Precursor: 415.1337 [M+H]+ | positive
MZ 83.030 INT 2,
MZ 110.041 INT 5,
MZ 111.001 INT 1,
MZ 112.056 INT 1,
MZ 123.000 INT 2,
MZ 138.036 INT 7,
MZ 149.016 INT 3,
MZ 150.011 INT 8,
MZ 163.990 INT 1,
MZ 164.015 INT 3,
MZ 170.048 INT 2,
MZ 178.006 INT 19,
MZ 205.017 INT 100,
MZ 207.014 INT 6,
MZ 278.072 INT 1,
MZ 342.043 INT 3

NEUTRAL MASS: 414.1259
FORMULA: C21H20ClFN4O2
PRECURSOR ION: C21H21ClFN4O2+
FRAGMENTS: 164.015 C8H3FNO2+; 138.036 C7H5FNO+; 110.041 C6H5FN+
SMILES: CC(C)(C)n1cc(C(=O)Nc2ccc(F)c(C(N)=O)c2)c(-c2ccccc2Cl)n1
INSTRUMENT: Bruker timsTOF Pro 2
COLLISION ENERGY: 60 eV
CCS: 209.7
